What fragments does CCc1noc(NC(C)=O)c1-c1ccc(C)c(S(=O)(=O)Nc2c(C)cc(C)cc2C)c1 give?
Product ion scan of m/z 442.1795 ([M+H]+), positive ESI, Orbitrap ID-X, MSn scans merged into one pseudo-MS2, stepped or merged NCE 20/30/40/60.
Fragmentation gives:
m/z 77.0385 [9][C6H5+] 79.0540 [6] 91.0541 [21][C7H7+] 115.0540 [7][C9H7+] 118.0649 [7][C8H8N+] 119.0728 [10][C8H9N+] 120.0806 [87][C8H10N+] 134.0962 [91][C9H12N+] 135.1040 [100][C9H13N+] 156.0806 [10][C11H10N+] 383.1426 [12][C21H23N2O3S+] 400.1689 [21][C21H26N3O3S+]
